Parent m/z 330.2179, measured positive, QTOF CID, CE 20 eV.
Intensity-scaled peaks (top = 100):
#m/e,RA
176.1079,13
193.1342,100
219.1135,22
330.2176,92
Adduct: [M+H]+
Formula: C19H27N3O2
Fragments: 219.1135 C12H15N2O2+, 193.1342 C11H17N2O+, 176.1079 C11H14NO+
Smiles: COc1ccccc1N1CCC(NC(=O)NCC2CC=CCC2)C1
